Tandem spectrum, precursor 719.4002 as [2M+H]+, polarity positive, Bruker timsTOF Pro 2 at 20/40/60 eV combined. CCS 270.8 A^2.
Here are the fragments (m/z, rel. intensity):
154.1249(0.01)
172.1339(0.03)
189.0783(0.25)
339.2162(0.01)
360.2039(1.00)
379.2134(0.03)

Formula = C18H25N5O3
Smiles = Cc1nn(C)c2ncc(NC(=O)N3CC(C)OC4(CCOCC4)C3)cc12
